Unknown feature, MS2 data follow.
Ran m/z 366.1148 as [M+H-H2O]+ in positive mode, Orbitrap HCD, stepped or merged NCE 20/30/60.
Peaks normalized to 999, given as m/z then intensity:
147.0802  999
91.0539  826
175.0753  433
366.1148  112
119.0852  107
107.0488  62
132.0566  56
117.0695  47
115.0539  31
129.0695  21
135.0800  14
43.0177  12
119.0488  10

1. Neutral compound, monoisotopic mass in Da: 383.1191
2. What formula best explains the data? C21H21NO4S
3. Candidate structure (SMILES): COc1ccccc1C1(C(=O)NCC(O)(c2ccsc2)c2ccco2)CC1
